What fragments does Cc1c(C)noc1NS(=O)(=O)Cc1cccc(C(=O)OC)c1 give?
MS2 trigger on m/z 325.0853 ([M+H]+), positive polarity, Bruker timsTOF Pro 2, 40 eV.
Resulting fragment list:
89.0389 (3) (C7H5+)
90.0467 (11) (C7H6+)
91.0545 (24) (C7H7+)
115.0548 (3)
117.0704 (2)
118.0416 (14) (C8H6O+)
119.0495 (50) (C8H7O+)
128.0496 (2)
143.0734 (2)
145.0654 (3)
149.0604 (100) (C9H9O2+)
158.0970 (3)
160.0763 (3)
